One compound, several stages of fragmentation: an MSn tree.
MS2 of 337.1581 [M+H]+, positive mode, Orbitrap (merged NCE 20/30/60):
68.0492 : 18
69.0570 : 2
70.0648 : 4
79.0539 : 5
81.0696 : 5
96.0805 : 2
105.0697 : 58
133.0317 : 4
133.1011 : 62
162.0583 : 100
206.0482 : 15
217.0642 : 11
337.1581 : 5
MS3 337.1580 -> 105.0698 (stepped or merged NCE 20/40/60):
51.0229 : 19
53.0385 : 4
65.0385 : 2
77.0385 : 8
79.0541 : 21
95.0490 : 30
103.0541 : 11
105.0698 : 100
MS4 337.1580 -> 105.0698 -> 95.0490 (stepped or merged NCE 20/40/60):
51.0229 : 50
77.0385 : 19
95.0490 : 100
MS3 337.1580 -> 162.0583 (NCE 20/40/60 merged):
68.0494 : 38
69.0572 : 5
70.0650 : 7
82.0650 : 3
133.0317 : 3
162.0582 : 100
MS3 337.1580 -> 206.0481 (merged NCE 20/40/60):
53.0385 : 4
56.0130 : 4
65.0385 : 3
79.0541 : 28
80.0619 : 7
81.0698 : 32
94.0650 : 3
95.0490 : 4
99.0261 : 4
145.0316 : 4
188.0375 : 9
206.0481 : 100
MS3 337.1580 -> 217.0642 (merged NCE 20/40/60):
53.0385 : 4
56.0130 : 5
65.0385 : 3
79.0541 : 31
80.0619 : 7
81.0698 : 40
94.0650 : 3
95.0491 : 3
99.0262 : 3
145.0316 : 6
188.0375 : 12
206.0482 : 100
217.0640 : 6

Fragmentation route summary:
C17H25N2O3S+ -(C9H16N2O3S)-> C8H9+
C17H25N2O3S+ -(C11H13NO)-> C6H12NO2S+
C17H25N2O3S+ -(C9H12)-> C8H13N2O3S+
{"formula": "C17H24N2O3S", "smiles": "O=S1(=O)CCC2CN(C(=O)NCc3ccccc3C(C)C)CC21"}
